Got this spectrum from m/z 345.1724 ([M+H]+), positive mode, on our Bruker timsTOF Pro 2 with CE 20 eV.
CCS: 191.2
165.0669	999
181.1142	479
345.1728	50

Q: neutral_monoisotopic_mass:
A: 344.1649
Q: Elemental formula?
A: C18H21FN4O2
Q: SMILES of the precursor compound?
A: COc1ncc(C)cc1NC(=O)N1CCN(c2ccccc2F)CC1
